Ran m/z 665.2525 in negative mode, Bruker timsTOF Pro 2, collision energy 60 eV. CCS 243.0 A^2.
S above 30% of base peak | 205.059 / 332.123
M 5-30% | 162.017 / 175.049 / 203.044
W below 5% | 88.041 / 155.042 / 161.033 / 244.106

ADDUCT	[2M-H]-
FORMULA	C14H18F3N3O3
FRAGMENTS	332.123 C14H17F3N3O3-, 203.044 C8H6F3N2O-, 175.049 C7H6F3N2-, 88.041 C3H6NO2-
SMILES	CN(CC(=O)O)CC1CN(c2cccc(C(F)(F)F)n2)CCO1
